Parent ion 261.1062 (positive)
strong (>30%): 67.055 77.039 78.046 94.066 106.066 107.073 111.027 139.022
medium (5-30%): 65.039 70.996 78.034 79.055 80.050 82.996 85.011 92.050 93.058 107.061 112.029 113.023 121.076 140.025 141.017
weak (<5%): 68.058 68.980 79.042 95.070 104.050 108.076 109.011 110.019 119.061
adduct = [M+H]+
candidate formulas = C14H16N2OS (+2.3 ppm), C12H18FO3P (+4.5 ppm), C19H13F (-4.6 ppm), C9H16F4N2S (+7.3 ppm), C6H15ClF2N6O (+9.7 ppm); 24 CHNOPSFCl formulas within 10 ppm
formula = C14H16N2OS
smiles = Cc1cc(C(=O)NCc2ccncc2C)c(C)s1
instrument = Bruker timsTOF Pro 2
collision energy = 60 eV
ccs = 166.9
